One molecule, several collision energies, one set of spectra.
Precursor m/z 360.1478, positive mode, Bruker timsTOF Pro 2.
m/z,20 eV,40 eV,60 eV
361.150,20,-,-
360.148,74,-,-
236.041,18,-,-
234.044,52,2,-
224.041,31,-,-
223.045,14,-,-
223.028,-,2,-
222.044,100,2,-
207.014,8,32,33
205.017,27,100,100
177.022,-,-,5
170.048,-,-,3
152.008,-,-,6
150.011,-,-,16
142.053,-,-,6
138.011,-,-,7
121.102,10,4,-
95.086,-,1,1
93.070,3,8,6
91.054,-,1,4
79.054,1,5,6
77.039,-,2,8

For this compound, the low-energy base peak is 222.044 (C10H9ClN3O+) and the high-energy base peak is 205.017 (C10H6ClN2O+).
Ion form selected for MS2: [M+H]+. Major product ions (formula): 234.044 C11H9ClN3O+, 222.044 C10H9ClN3O+, 205.017 C10H6ClN2O+. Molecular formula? C19H22ClN3O2. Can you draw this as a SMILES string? O=C(c1cn(-c2cccc(Cl)c2)cn1)N1CCC12CCC(CO)CC2. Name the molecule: {1-[1-(3-chlorophenyl)-1H-imidazole-4-carbonyl]-1-azaspiro[3.5]nonan-7-yl}methanol.
